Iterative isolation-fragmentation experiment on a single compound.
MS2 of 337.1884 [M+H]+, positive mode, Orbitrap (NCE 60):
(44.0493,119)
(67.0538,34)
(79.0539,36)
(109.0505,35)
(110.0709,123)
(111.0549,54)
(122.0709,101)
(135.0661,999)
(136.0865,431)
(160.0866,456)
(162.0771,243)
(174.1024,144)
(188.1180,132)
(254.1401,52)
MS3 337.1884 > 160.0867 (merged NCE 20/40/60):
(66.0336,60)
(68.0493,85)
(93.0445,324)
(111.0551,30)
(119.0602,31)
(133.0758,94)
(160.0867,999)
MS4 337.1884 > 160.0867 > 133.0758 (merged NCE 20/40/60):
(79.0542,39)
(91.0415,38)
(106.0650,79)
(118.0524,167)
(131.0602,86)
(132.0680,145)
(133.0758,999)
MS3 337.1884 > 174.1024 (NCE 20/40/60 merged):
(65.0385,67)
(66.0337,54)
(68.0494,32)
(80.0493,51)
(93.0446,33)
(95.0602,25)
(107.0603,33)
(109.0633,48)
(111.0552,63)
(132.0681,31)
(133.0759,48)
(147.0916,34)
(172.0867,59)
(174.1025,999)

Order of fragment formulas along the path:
C17H21N8+ -(C8H11N5)-> C9H10N3+ -(CHN)-> C8H9N2+
C17H21N8+ -(C7H9N5)-> C10H12N3+
What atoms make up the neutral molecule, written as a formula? C17H20N8
Elucidated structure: n1c(C)ccnc1N1CC2CN(c3cc(C)nc4ncnn34)CC2C1
